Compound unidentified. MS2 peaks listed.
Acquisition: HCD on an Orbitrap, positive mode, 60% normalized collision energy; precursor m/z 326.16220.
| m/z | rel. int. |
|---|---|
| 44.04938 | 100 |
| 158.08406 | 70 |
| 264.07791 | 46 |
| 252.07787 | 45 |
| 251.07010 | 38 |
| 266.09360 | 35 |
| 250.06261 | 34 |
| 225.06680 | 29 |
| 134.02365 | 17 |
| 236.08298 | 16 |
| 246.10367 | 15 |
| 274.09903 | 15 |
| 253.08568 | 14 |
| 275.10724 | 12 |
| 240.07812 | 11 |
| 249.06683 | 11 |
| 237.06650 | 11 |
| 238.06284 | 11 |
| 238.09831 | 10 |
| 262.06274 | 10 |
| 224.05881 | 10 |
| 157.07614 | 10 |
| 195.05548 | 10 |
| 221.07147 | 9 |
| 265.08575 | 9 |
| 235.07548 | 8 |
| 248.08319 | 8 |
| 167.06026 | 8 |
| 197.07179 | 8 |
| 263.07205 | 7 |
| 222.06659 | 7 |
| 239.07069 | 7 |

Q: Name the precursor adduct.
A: [M+H]+
Q: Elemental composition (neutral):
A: C17H19N5O2
Q: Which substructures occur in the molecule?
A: ketone; primary amine; aniline nitrogen; benzene ring; pyridine
Q: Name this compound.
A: Pixantrone
Q: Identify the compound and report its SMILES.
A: NCCNc1ccc(NCCN)c2c1C(=O)c1ccncc1C2=O
